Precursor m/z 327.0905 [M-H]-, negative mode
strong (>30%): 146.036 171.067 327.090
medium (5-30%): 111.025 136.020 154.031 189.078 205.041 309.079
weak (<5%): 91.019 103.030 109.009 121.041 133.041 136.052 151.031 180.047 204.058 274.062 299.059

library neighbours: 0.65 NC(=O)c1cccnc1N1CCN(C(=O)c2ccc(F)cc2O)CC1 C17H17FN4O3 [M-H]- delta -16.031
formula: C16H13FN4O3
fragments: 309.079 C16H10FN4O2-; 274.062 C16H8N3O2-; 189.078 C9H9N4O-; 171.067 C9H7N4-; 154.031 C7H5FNO2-; 146.036 C7H4N3O-; 136.020 C7H3FNO-; 111.025 C6H4FO-
smiles: O=C(NCCc1noc(-c2ccccn2)n1)c1cc(F)ccc1O
instrument: Bruker timsTOF Pro 2
collision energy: 20/40/60 eV combined
ccs: 171.8
